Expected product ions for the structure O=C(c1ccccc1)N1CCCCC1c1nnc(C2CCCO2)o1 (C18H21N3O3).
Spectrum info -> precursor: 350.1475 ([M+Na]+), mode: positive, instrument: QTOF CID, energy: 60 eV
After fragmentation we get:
105.0340 100
77.0382 10
164.1066 9
92.0594 3
115.0523 2
